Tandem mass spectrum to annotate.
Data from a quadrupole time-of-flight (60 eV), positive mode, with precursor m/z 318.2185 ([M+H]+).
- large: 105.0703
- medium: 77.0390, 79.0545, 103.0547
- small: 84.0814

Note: [M+H]+ assumed; M = 318.2185 - 1.0073 = 317.2112 Da.
Accurate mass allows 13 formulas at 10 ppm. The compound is C18H27N3O2 (+2.8 ppm, 7 rings plus double bonds).
Peak-by-peak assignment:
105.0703 C8H9+, loss of C10H19N3O2
103.0547 C8H7+, loss of C10H21N3O2
79.0545 C6H7+, loss of C12H21N3O2
77.0390 C6H5+, loss of C12H23N3O2; phenyl
Output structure Cc1ccc(CN2CCC(NC(=O)N3CCC(O)CC3)C2)cc1, formula C18H27N3O2.
